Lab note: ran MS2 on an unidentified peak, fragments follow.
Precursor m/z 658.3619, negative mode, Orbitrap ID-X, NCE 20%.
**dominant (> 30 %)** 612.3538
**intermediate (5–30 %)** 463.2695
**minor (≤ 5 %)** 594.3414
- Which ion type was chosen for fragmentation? [M+HCOO]-
- Elemental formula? C36H47N5O4
- Report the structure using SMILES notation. N(C(=O)C(Cc1ccccc1)CC(O)CN1CCN(Cc2cccnc2)CC1C(=O)NC(C)(C)C)C1c2ccccc2CC1O
- What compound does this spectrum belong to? indinavir
